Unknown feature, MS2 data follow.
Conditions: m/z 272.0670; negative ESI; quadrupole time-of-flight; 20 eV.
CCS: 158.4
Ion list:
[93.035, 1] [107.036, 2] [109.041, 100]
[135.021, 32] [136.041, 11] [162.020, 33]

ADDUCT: [M-H]-
FORMULA: C13H11N3O4
GROUPS: amide, nitro, benzene ring, pyridine
SMILES: O=C(Cc1ccccc1[N+](=O)[O-])Nc1ncccc1O
